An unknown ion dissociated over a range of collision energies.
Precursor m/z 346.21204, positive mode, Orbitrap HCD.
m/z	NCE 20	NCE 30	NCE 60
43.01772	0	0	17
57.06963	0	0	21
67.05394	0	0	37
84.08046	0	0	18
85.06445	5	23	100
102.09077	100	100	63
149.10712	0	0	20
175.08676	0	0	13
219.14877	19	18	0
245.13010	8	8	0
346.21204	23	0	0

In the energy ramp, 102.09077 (C5H12NO+) starts as the base peak and 85.06445 (C5H9O+) ends as it.
Q: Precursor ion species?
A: [M+H]+
Q: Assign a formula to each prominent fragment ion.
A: 219.14877 C13H19N2O+; 175.08676 C10H11N2O+; 149.10712 C9H13N2+; 102.09077 C5H12NO+; 85.06445 C5H9O+; 84.08046 C5H10N+; 67.05394 C5H7+; 57.06963 C4H9+
Q: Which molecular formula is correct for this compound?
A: C19H27N3O3
Q: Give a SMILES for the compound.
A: CC(C)C(=O)N1CCCc2ccc(NC(=O)NCC3CCCO3)cc21
